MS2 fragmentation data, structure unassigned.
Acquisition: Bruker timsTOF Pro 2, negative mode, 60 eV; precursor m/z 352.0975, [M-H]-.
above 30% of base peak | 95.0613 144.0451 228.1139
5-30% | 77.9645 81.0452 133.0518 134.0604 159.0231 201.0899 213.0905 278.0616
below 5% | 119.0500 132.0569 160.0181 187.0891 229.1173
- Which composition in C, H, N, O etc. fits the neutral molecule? C15H19N3O5S
- Structure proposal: c1cc(OC)c(NS(=O)(=O)c2cnc(C)n2C)cc1CCC(=O)O
